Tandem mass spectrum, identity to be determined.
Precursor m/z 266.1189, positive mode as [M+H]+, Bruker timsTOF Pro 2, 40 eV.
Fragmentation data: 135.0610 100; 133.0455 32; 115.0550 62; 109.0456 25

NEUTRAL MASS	265.1114
DIAGNOSTIC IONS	109.0456 = fluorobenzyl
FORMULA	C14H16FNO3
RDBE	7
SMILES	CCN(CC(=O)O)C(=O)C1(c2ccccc2F)CC1
NAME	2-{N-ethyl-1-[1-(2-fluorophenyl)cyclopropyl]formamido}acetic acid
